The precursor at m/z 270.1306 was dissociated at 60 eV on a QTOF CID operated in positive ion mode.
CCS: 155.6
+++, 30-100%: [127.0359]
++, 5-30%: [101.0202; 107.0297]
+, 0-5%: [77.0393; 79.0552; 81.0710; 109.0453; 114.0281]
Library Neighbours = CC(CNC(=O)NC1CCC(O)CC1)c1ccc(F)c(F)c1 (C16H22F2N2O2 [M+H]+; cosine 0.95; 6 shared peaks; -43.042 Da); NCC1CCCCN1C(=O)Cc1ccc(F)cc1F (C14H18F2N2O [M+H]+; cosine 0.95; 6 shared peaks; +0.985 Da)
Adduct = [M+H]+
Candidate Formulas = C9H23N3O2S2 (+0.6 ppm), C14H17F2NO2 (+2.2 ppm), C8H19N3O7 (+3.8 ppm), C9H18ClF2N5 (+5.4 ppm); 16 CHNOPSFCl formulas within 10 ppm
Formula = C14H17F2NO2
Fragments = 127.0359 C7H5F2+, 107.0297 C7H4F+, 81.0710 C6H9+
Smiles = CC(CO)(NC(=O)Cc1cccc(F)c1F)C1CC1
